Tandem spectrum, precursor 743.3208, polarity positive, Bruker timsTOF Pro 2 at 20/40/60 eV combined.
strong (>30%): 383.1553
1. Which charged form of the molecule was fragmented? [2M+Na]+
2. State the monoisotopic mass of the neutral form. 360.1661
3. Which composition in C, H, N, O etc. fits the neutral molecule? C17H23F3N2O3
4. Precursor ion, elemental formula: C34H46F6N4NaO6+
